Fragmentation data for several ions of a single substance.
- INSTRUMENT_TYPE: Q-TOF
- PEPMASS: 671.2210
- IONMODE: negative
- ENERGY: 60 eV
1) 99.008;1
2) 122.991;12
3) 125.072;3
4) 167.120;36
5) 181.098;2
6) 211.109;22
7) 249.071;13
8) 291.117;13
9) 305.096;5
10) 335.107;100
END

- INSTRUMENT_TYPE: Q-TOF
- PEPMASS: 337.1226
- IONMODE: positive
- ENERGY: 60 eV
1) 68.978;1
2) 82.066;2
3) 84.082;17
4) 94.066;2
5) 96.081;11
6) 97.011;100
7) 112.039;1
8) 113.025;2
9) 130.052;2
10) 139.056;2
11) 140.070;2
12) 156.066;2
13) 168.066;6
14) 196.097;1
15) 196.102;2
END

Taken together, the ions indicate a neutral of 336.1141 from 671.2210 as [2M-H]-, 336.1153 from 337.1226 as [M+H]+.
1. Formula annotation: C16H20N2O4S
2. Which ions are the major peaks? from the [M+H]+ precursor, 168.066 C8H10NO3+; 97.011 C5H5S+; 96.081 C6H10N+; 84.082 C5H10N+
3. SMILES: O=C(O)C1CC(=O)N(C2CCN(C(=O)Cc3ccsc3)CC2)C1
4. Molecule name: 5-oxo-1-{1-[2-(thiophen-3-yl)acetyl]piperidin-4-yl}pyrrolidine-3-carboxylic acid
